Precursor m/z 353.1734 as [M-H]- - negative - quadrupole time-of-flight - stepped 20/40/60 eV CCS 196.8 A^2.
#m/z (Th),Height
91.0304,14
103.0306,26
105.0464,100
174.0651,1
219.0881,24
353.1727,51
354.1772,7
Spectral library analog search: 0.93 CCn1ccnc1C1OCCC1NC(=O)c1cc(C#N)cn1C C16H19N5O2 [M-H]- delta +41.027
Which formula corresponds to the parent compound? C18H22N6O2
Canonical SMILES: CCn1ccnc(N2CCC(NC(=O)c3cc(C#N)cn3C)CC2)c1=O
